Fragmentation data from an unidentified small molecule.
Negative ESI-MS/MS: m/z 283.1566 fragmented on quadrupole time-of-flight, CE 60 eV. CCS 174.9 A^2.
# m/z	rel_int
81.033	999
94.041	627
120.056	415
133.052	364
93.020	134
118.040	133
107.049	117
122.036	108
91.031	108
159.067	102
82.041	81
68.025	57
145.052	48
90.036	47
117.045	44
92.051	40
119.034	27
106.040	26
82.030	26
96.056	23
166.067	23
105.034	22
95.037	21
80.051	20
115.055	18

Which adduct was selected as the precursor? [M-H]-
So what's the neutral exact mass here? 284.1637
Can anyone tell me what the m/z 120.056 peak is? C6H6N3-
What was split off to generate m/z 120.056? C10H13NO
Q: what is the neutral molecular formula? C16H20N4O
Functional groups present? methoxy, tertiary amine, benzene ring, pyrrolidine
Identity: 5-[(2S,4R)-4-methoxy-1-(3-phenylprop-2-en-1-yl)pyrrolidin-2-yl]-1H-1,2,4-triazole
Structure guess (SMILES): COC1CC(c2ncn[nH]2)N(CC=Cc2ccccc2)C1
